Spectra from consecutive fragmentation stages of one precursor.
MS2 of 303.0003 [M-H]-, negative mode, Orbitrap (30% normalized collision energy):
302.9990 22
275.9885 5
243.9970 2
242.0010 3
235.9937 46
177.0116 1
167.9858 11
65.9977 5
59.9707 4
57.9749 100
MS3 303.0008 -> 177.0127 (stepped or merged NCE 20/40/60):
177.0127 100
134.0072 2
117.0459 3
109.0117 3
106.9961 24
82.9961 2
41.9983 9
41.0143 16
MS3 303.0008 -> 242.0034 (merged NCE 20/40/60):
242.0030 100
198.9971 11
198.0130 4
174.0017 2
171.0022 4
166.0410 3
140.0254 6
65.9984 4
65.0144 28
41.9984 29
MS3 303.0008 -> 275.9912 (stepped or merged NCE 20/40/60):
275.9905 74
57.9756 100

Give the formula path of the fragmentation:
C12H7N4O2S2- -(C4H2N2OS)-> C8H5N2OS-
C12H7N4O2S2- -(CH3NS)-> C11H4N3O2S-
C12H7N4O2S2- -(CHN)-> C11H6N3O2S2-
formula: C12H8N4O2S2
smiles: N#CC1C(=O)Nc2[nH]c(=S)[nH]c(=O)c2C1c1cccs1
